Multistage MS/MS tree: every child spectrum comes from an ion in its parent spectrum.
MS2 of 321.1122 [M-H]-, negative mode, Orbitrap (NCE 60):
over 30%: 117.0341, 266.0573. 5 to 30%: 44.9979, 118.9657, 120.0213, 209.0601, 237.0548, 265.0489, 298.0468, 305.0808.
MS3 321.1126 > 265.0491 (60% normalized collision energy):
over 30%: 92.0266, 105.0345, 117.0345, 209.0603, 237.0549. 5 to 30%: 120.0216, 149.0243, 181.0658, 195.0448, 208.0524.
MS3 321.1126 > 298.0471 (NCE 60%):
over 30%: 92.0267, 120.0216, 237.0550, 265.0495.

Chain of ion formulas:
C20H17O4- -(C4H8)-> C16H9O4-
- Write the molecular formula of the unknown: C20H18O4
- Biosynthetic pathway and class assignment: Shikimates and Phenylpropanoids > Flavonoids
- Tentative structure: CC(C)=CCc1cc2c(=O)cc(-c3ccc(O)cc3)oc2cc1O
- Exam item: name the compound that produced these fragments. Licoflavone A
